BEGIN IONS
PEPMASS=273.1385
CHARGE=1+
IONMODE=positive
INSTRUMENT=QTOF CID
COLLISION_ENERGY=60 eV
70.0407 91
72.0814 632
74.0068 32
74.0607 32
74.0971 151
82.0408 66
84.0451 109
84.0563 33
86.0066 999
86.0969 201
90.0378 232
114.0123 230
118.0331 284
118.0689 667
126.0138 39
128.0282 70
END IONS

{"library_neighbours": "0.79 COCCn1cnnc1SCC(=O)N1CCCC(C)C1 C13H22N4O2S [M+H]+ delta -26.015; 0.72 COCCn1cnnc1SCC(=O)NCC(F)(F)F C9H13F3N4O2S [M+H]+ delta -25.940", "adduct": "[M+H]+", "formula": "C11H20N4O2S", "fragments": "118.0689 C5H12NS+, 118.0331 C4H8NOS+, 90.0378 C3H8NS+, 86.0066 C3H4NS+, 72.0814 C4H10N+", "name": "N,N-diethyl-2-{[4-(2-methoxyethyl)-4H-1,2,4-triazol-3-yl]sulfanyl}acetamide", "smiles": "n1ncn(CCOC)c1SCC(=O)N(CC)CC"}
